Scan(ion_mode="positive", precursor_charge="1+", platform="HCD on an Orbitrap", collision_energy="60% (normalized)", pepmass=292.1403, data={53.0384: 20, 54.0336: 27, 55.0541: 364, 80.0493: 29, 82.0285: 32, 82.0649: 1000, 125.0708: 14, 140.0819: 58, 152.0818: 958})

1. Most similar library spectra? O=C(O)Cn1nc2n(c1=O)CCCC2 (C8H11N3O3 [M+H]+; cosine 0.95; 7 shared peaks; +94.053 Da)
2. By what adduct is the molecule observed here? [M+H]+
3. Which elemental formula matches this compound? C13H17N5O3
4. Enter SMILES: Cc1noc(C)c1NC(=O)Cn1nc2n(c1=O)CCCC2
